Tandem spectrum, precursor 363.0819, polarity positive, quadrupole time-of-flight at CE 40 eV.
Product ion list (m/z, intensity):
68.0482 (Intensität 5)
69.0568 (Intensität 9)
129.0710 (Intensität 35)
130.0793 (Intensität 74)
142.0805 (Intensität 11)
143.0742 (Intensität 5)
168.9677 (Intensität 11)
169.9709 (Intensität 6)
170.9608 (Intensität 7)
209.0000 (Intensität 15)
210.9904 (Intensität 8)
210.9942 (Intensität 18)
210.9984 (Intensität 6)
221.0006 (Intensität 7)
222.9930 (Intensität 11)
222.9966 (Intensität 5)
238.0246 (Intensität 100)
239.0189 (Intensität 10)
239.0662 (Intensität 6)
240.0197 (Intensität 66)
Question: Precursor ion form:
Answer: [M+H]+
Question: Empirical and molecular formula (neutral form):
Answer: C16H19BrN4O
Question: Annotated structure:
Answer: O1CCn2c(nnc2CN2CCCC2c2cccc(Br)c2)C1
